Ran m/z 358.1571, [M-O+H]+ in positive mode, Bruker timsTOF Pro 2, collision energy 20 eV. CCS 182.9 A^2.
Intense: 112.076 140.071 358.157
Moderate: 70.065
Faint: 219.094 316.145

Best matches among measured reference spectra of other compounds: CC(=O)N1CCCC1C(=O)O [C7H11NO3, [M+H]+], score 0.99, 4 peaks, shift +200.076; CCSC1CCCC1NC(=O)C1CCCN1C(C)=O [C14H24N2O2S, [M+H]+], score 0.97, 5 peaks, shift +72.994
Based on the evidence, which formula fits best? C19H23N3O3S
Putative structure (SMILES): COc1cc(C)sc1C(=O)N1CCCC(C(=O)Nc2ccc(C)cn2)C1
Common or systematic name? 1-(3-methoxy-5-methylthiophene-2-carbonyl)-N-(5-methylpyridin-2-yl)piperidine-3-carboxamide
